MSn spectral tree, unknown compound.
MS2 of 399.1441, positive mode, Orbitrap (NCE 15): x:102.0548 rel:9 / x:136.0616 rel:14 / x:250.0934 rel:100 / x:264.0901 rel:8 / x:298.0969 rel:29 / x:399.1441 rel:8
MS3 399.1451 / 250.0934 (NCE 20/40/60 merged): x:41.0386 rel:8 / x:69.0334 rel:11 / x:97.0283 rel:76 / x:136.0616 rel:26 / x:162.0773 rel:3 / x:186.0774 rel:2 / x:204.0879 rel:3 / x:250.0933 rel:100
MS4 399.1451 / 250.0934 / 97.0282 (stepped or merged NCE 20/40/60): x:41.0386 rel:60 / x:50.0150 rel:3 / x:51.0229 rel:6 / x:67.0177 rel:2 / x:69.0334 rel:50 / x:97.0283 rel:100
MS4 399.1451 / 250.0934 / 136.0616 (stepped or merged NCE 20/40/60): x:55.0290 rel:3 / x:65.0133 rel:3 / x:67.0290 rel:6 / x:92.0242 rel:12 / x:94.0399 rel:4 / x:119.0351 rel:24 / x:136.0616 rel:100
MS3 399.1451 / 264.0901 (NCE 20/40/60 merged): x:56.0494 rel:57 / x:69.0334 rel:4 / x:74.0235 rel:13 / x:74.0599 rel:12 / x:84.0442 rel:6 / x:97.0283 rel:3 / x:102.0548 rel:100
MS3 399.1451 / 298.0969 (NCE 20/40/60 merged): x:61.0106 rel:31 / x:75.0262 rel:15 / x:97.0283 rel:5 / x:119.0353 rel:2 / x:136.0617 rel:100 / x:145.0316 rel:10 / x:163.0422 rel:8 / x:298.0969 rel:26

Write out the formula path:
C15H23N6O5S+, minus C5H11NO2S gives C10H12N5O3+, minus C5H7N5O gives C5H5O2+
C15H23N6O5S+, minus C5H11NO2S gives C10H12N5O3+, minus C5H6O3 gives C5H6N5+
C15H23N6O5S+, minus C5H5N5 gives C10H18NO5S+
C15H23N6O5S+, minus C4H7NO2 gives C11H16N5O3S+
{"adduct": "[M]+", "formula": "C15H23N6O5S+", "np_class": "Carbohydrates / Nucleosides", "smiles": "C(C1OC(n2cnc3c(N)ncnc32)C(O)C1O)[S+](C)CCC(N)C(=O)O", "name": "S-adenosyl-L-methionine", "reported_from": "Homo sapiens, Arabidopsis thaliana"}
